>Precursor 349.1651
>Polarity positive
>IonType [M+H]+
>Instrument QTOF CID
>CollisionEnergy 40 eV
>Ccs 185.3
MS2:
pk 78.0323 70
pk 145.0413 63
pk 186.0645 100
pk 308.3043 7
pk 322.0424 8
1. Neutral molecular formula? C20H20N4O2
2. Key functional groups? amide, alcohol, benzene ring, pyridine, pyrazole
3. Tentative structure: Cc1c(C(=O)N2CCc3ccccc3C2CO)cnn1-c1ccccn1
4. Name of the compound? {2-[5-methyl-1-(pyridin-2-yl)-1H-pyrazole-4-carbonyl]-1,2,3,4-tetrahydroisoquinolin-1-yl}methanol
